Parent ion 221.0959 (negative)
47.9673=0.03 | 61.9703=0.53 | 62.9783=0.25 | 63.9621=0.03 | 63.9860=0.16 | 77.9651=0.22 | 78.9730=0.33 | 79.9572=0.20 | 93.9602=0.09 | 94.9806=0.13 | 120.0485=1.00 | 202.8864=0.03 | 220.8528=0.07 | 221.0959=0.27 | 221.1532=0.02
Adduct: [M-H]-
Neutral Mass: 222.1038
Candidate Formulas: C11H14F4 (+0.1 ppm), C9H11FN6 (+1.1 ppm), C8H18N2O3S (-2.9 ppm), C10H19ClO3 (+4.1 ppm), C9H19O4P (+4.9 ppm); 6 CHNOPSFCl formulas within 5 ppm
Formula: C8H18N2O3S
Precursor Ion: C8H17N2O3S-
Class: Amino acids, peptides, and analogues
Smiles: CCCCS(=N)(=O)CCC(N)C(=O)O
Name: l-buthionine sulfoximine
Instrument: Orbitrap ID-X, MSn scans merged into one pseudo-MS2
Collision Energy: merged NCE 15/20/40/60
